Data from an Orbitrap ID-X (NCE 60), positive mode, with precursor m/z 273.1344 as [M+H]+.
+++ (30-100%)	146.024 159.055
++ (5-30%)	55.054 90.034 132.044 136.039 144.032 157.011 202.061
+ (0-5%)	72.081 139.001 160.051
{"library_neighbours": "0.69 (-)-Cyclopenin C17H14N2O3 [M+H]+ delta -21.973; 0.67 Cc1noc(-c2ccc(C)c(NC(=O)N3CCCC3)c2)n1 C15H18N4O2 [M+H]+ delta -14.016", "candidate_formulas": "C14H16N4O2 (-0.7 ppm), C14H24OS2 (+1.0 ppm), C8H22Cl2N6 (-4.3 ppm); 12 CHNOPSFCl formulas within 5 ppm", "formula": "C14H16N4O2", "precursor_ion": "C14H17N4O2+", "fragments": "202.061 C10H8N3O2+, 160.051 C8H6N3O+, 159.055 C9H7N2O+, 144.032 C8H4N2O+, 132.044 C8H6NO+, 90.034 C6H4N+, 72.081 C4H10N+, 55.054 C4H7+", "smiles": "Cc1nnc(-c2ccc(NC(=O)N3CCCC3)cc2)o1"}
